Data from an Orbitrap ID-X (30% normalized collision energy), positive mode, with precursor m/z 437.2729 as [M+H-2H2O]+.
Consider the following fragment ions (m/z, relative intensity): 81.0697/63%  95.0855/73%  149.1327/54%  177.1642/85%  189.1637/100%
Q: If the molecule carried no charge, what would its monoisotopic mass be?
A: 472.2859
Q: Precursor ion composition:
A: C25H41O4S+
Q: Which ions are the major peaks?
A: 189.1637 C14H21+, 177.1642 C13H21+, 149.1327 C11H17+, 95.0855 C7H11+, 81.0697 C6H9+
Q: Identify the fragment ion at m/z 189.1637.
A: C14H21+
Q: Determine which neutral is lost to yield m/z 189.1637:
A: C11H20O4S
Q: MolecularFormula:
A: C25H44O6S
Q: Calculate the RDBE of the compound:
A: 4
Q: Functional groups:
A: alcohol, sulfate ester, steroid-type tetracycle
Q: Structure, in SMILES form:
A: CCC1C(O)C2C3CCC(C(C)CCOS(=O)(=O)O)C3(C)CCC2C2(C)CCC(O)CC12
